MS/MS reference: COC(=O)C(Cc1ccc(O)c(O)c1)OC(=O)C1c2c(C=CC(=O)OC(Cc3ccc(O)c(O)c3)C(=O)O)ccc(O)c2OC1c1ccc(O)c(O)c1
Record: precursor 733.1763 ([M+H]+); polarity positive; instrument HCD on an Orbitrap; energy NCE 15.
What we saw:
# m/z,RA,label
181.0490,0.79,C9H9O4+
231.0287,0.09,C12H7O5+
295.0602,0.16,C17H11O5+
323.0549,1.00,C18H11O6+
341.0645,0.09,C18H13O7+
493.1138,0.08,C26H21O10+
521.1077,0.70,C27H21O11+
